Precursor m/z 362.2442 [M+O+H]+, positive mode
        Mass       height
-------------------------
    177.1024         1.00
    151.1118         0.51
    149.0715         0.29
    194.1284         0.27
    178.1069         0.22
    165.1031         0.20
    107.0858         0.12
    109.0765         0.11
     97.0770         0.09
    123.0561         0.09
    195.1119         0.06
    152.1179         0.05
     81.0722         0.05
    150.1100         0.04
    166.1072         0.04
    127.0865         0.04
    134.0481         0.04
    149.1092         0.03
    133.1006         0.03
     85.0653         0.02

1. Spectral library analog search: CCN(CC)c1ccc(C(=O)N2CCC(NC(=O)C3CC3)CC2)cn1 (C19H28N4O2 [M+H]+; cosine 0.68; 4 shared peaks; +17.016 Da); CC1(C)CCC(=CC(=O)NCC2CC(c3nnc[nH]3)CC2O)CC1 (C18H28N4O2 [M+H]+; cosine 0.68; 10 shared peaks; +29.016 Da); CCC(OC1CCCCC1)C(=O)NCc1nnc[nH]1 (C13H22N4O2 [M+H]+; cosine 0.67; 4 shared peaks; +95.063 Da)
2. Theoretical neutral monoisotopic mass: 345.2416
3. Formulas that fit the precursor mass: C20H31N3O2 (+1.1 ppm), C17H32FN3O3 (-2.2 ppm), C15H32ClN7 (+3.6 ppm), C18H36NO3P (-3.7 ppm); 13 CHNOPSFCl formulas within 10 ppm
4. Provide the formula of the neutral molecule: C20H31N3O2
5. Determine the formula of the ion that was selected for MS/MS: C20H32N3O3+
6. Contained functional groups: amide; imidazole
7. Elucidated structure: CCn1ccnc1C1OCCC1CNC(=O)C=C1CCC(C)(C)CC1
8. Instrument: Bruker timsTOF Pro 2
9. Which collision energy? 40 eV
10. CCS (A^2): 196.8
